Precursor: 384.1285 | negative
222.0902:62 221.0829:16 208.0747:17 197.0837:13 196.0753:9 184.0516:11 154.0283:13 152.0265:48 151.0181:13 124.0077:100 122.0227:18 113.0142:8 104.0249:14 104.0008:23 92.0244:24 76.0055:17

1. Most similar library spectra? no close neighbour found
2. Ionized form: [M-H]-
3. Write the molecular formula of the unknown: C16H18F3N5O3
4. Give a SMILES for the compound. O=C(NC1(c2nc(C3CC3)no2)CCOCC1)c1ccnn1CC(F)(F)F
5. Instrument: Bruker timsTOF Pro 2
6. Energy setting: 60 eV
7. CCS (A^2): 195.7
